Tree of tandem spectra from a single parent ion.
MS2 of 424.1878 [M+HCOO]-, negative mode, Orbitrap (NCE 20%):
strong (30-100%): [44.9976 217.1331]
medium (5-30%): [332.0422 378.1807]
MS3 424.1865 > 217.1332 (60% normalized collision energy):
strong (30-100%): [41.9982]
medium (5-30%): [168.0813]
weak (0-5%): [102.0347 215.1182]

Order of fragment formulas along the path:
C23H26N3O5- -(C10H9NO4)-> C13H17N2O-
1. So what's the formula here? C22H25N3O3
2. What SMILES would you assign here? O=C(NCc1ccccc1)C1CCN(C(=O)NC2COc3ccccc32)CC1
